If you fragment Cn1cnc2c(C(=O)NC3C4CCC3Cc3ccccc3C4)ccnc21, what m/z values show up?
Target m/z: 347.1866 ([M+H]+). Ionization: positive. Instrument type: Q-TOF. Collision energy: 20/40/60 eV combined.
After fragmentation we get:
s (over 30%): 347.1873 [C21H23N4O+],129.0702 [C10H9+],132.0560 [C7H6N3+],160.0518 [C8H6N3O+] | m (5 to 30%): 159.0670 [C8H7N4+],171.1173 [C13H15+],128.0623 [C10H8+],117.0703 [C9H9+],177.0773 [C8H9N4O+],143.0857 [C11H11+],91.0546 [C7H7+],115.0547 [C9H7+]
Ion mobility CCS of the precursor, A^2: 188.1
